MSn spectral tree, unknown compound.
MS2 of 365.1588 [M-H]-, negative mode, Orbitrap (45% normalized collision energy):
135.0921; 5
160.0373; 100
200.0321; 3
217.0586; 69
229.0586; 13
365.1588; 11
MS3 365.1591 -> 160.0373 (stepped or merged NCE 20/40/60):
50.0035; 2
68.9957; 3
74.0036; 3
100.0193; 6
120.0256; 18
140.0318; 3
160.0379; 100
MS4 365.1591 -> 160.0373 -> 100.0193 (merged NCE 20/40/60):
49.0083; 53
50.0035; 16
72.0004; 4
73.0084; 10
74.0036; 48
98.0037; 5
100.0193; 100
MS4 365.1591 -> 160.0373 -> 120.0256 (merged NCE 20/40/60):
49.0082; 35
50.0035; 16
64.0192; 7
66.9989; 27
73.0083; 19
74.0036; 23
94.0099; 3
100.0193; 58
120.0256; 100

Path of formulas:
C18H20F3N4O- -(C11H15N3O)-> C7H5F3N- -(F3H3)-> C7H2N-
C18H20F3N4O- -(C11H15N3O)-> C7H5F3N- -(F2H2)-> C7H3FN-
{"formula": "C18H21F3N4O", "smiles": "Cn1nccc1C1CCCN(CC(=O)Nc2cccc(C(F)(F)F)c2)C1"}
